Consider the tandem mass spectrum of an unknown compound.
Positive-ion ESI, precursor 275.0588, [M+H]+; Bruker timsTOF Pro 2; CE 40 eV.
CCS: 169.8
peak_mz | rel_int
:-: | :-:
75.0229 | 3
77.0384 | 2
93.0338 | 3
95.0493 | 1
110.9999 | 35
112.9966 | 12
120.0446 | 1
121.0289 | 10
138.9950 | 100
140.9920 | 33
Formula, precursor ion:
C14H12ClN2O2+
Can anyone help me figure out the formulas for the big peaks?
138.9950 C7H4ClO+; 110.9999 C6H4Cl+
Annotate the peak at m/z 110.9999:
C6H4Cl+
Which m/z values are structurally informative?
77.0384 = phenyl
Formula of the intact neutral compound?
C14H11ClN2O2
Identify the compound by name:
4-(4-chlorobenzamido)benzamide
Which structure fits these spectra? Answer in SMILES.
NC(=O)c1ccc(NC(=O)c2ccc(Cl)cc2)cc1
